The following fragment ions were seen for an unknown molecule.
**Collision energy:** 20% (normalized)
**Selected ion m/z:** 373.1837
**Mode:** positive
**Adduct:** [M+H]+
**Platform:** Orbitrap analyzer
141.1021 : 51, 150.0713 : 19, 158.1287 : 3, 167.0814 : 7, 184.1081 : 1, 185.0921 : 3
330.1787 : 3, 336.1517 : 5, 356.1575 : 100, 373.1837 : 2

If [M+H]+ is correct, the neutral compound is 373.1837 - 1.0073 = 372.1764 Da.
Mass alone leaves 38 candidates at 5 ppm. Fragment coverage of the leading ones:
C20H22F2N4O +0.7 ppm, 91%
C15H20N10O2 -1.7 ppm, 86%
C17H23F3N4O2 -2.4 ppm, 96%
C12H29FN6O2S2 -3.5 ppm, 84%
C17H23F3N4O2 accounts for m/z 167.0814 as C8H11N2O2+, something the runner-up C20H22F2N4O cannot do.
C17H23F3N4O2 was retained as the molecular formula: -2.4 ppm, RDBE 7, best fragment agreement.
Fragment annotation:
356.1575 C17H21F3N3O2+, loss of ammonia (H3N)
336.1517 C17H20F2N3O2+, loss of FH4N
167.0814 C8H11N2O2+, loss of C9H13F3N2
150.0713 C9H9FN+, loss of C8H15F2N3O2
141.1021 C7H13N2O+, loss of C10H11F3N2O
Give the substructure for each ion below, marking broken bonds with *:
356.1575 *C(=O)NCC1CCCN(C(=O)NCCc2ccccc2C(F)(F)F)C1
167.0814 *C(=O)NCC1CCCN(C(*)=O)C1
It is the C17H23F3N4O2 compound drawn as NC(=O)NCC1CCCN(C(=O)NCCc2ccccc2C(F)(F)F)C1.
